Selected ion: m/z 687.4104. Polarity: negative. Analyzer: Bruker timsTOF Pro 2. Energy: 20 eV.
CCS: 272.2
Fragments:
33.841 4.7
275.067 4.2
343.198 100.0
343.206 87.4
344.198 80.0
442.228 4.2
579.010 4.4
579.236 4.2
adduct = [2M-H]-
formula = C20H28N2O3
precursor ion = C40H55N4O6-
